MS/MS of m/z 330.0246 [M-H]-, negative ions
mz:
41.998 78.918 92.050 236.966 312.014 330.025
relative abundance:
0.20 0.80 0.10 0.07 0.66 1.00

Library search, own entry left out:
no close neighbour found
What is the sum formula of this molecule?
C15H14BrN3O
Which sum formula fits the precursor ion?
C15H13BrN3O-
Annotate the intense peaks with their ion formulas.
312.014 C15H11BrN3-, 236.966 C9H6BrN2O-, 92.050 C6H6N-, 78.918 Br-, 41.998 CNO-
Functional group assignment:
amide, benzene ring, pyridine, aryl bromide
Putative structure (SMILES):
CC(=NNC(=O)c1ccc(C)nc1)c1ccc(Br)cc1
Which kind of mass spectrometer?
Orbitrap ID-X, MSn scans merged into one pseudo-MS2
CE:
stepped or merged NCE 20/40/45/60
